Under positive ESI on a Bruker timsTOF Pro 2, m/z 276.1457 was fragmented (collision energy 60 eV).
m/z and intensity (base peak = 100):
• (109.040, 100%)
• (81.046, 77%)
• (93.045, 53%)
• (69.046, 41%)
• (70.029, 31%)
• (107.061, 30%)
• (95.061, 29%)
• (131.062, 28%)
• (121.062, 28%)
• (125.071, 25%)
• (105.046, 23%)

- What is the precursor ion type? [M+H]+
- Formula: C13H17N5O2
- Give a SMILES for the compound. COc1ccnc(N2CCOC(Cn3cccn3)C2)n1
